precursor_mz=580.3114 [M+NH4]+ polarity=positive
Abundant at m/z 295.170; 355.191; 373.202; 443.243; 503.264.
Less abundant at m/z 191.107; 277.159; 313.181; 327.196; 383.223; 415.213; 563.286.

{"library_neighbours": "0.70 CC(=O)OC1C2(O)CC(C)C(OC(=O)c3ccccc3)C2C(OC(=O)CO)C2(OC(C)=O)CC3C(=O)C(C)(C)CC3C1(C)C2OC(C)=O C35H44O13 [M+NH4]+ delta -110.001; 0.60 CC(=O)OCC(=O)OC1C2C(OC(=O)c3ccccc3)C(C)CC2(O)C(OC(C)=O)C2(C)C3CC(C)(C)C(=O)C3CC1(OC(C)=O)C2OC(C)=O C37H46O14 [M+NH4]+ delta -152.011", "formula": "C30H42O10", "class": "Diterpenoids", "smiles": "CCCC(=O)OC1C(C)CC2(OC(C)=O)C(=O)C3(C)C4CC(C)(C)C(OC(C)=O)C4C(=O)C3(C)C(OC(C)=O)C12", "instrument": "Orbitrap ID-X", "collision_energy": "15% (normalized)"}
